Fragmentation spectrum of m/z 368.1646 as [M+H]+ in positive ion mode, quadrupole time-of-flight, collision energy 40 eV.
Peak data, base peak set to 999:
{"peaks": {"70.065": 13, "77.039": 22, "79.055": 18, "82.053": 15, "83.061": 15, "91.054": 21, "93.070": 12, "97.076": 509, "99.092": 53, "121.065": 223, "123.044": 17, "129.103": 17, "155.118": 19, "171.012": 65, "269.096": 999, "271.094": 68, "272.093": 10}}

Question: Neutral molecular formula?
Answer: C17H25N3O4S
Question: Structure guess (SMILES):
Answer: COc1ccccc1S(=O)(=O)N1CCN(CC(=O)N2CCCC2)CC1
